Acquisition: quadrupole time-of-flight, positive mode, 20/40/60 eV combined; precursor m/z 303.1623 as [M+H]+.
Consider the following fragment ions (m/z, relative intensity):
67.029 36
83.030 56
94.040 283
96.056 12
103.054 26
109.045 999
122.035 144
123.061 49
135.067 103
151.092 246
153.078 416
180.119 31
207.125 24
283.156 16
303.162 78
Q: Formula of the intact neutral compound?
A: C16H19FN4O
Q: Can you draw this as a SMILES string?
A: CC(C)C(c1ccc(F)cc1)N(C)C(=O)c1nccnc1N
